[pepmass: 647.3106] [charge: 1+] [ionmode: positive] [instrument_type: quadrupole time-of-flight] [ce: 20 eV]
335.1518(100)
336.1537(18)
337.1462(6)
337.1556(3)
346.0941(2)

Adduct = [2M+Na]+
Formula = C14H24N4O2S
